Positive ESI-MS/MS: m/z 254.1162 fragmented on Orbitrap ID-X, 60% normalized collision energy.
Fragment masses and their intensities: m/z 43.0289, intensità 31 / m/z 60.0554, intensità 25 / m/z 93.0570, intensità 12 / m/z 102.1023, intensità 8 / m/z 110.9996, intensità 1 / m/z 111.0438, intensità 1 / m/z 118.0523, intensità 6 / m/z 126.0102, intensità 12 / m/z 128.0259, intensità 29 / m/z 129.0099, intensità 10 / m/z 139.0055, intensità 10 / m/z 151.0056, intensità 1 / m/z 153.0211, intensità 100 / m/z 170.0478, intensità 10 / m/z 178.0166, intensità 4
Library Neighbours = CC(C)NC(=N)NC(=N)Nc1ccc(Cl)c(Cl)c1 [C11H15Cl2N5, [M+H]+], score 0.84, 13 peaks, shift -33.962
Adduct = [M+H]+
Formula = C11H16ClN5
Fragments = 153.0211 C7H6ClN2+; 128.0259 C6H7ClN+; 126.0102 C6H5ClN+; 60.0554 CH6N3+; 43.0289 CH3N2+
Smiles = CC(C)N=C(N)N=C(N)Nc1ccc(Cl)cc1
Name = chlorguanide
